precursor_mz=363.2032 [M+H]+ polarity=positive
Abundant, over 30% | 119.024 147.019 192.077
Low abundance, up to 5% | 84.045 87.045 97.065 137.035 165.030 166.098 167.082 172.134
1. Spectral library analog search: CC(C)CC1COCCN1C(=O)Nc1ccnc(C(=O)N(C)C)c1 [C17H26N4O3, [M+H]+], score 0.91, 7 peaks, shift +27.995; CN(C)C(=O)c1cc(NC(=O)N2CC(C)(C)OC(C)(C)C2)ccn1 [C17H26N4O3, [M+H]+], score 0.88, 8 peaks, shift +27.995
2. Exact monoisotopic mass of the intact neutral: 362.1954
3. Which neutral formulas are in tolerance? C11H26N10O2S (-0.5 ppm), C18H26N4O4 (+1.4 ppm), C11H23F5N8 (-1.8 ppm), C15H30ClF3N2O2 (+3.1 ppm), C13H27ClN8O2 (+3.8 ppm); 41 CHNOPSFCl formulas within 10 ppm
4. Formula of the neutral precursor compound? C18H26N4O4
5. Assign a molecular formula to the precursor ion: C18H27N4O4+
6. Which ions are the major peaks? 192.077 C9H10N3O2+; 147.019 C7H3N2O2+; 119.024 C6H3N2O+
7. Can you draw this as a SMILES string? CC1CN(C(=O)Nc2ccnc(C(=O)N(C)C)c2)CC2(CCOCC2)O1
8. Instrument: Bruker timsTOF Pro 2
9. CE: 40 eV
10. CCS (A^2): 195.1
